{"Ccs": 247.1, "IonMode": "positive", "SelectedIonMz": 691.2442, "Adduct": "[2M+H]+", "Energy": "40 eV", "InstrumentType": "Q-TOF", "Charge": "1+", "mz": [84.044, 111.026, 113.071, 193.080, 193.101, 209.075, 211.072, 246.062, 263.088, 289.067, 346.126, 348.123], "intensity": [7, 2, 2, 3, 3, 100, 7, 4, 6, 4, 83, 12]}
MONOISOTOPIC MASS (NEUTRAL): 345.1181
Determine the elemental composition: C14H23N3O3S2
Major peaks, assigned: 346.126 C14H24N3O3S2+; 289.067 C11H17N2O3S2+; 263.088 C10H19N2O2S2+; 209.075 C10H13N2OS+; 84.044 C4H6NO+
What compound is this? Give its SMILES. CCN(CC)S(=O)(=O)c1ccc(CCNC(=O)N2CCC2)s1
